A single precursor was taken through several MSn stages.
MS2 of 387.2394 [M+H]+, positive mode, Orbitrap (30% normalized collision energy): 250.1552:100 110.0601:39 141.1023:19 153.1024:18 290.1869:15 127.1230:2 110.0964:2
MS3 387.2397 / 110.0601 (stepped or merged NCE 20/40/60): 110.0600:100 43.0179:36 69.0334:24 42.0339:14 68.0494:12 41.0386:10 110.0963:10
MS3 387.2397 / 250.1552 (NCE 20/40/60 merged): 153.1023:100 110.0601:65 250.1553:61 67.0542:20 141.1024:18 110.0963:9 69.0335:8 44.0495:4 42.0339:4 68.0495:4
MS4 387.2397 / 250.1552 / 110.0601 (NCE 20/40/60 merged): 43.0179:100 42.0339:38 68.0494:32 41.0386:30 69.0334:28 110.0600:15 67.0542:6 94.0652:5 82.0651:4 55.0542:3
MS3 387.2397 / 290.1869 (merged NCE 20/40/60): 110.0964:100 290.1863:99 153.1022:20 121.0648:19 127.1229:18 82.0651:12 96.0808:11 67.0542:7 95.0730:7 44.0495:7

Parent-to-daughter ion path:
C21H31N4O3+, minus C15H23N3O2 gives C6H8NO+
C21H31N4O3+, minus C8H11NO gives C13H20N3O2+, minus C7H12N2O gives C6H8NO+
C21H31N4O3+, minus C5H7NO gives C16H24N3O2+
formula: C21H30N4O3
name: 3-({1-[(4,5-dimethyl-1,3-oxazol-2-yl)methyl]piperidin-4-yl}methyl)-1-{[3-(hydroxymethyl)phenyl]methyl}urea
smiles: Cc1nc(CN2CCC(CNC(=O)NCc3cccc(CO)c3)CC2)oc1C
